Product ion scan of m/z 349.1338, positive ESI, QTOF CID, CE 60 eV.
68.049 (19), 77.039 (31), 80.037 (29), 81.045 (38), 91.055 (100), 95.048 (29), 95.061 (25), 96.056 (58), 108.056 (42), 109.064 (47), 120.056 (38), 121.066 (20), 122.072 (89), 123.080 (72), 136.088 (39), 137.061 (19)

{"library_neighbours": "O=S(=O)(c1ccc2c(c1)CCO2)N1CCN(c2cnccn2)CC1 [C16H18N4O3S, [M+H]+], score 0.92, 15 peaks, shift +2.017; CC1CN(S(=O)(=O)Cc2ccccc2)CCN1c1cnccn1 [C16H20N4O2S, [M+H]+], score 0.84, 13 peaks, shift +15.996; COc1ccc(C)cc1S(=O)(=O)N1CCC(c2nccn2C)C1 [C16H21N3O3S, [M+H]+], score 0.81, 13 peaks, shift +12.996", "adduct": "[M+H]+", "neutral_mass": "348.1256", "formula": "C16H20N4O3S", "smiles": "COc1ccc(S(=O)(=O)N2CCN(c3cnccn3)CC2)cc1C"}
